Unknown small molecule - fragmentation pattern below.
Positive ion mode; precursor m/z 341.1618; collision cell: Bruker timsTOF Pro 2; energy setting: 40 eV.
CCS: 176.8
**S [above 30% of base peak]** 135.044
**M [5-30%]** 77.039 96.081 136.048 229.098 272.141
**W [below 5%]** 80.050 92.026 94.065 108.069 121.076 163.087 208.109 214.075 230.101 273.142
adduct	[M+H]+
formula	C18H20N4O3
rdbe	11
smiles	COc1ccccc1-c1nc(C2CCN(Cc3ccon3)CC2)no1
